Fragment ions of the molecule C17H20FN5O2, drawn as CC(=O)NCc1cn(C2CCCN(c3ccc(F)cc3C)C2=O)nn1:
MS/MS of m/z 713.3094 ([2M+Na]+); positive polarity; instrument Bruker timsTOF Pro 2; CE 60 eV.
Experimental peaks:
(299.117, 1.000) (300.111, 0.029) (340.144, 0.205) (368.149, 0.891) [C17H20FN5NaO2+]
CCS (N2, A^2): 245.5
